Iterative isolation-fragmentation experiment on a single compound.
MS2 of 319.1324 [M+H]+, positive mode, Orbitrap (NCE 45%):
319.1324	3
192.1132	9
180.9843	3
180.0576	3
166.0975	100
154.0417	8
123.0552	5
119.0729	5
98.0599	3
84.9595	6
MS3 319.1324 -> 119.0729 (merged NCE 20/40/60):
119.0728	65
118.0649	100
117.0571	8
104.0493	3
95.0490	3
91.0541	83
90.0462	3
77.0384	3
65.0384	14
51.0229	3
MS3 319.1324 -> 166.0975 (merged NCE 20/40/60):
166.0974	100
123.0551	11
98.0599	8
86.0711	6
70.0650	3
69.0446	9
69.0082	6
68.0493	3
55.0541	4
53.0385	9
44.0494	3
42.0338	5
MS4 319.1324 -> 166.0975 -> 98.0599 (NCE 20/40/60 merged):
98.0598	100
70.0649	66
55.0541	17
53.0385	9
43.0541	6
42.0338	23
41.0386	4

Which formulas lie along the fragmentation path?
C16H20ClN4O+ -(C8H11ClN3O)-> C8H9N+
C16H20ClN4O+ -(C8H8ClN)-> C8H12N3O+
Q: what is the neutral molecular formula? C16H19ClN4O. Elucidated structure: Cc1[nH]c(N2CCN(c3cccc(Cl)c3)CC2)nc(=O)c1C.
